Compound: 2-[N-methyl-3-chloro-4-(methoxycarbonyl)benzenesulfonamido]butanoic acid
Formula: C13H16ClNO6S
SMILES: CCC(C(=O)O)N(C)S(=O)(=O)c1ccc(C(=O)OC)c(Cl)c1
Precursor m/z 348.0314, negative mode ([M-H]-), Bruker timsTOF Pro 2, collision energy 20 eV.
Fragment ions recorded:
STRONG: 232.968 261.995. MEDIUM: 169.006 185.001 198.033 348.033. WEAK: 111.001 141.011.
CCS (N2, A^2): 177.4
